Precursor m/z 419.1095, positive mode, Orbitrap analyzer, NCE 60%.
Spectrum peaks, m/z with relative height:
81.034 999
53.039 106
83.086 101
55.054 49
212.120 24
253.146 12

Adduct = [M+H]+
Formula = C20H22N2O4S2
Smiles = CS(=O)(=O)c1ccc2nc(N(Cc3ccco3)C(=O)C3CCCCC3)sc2c1
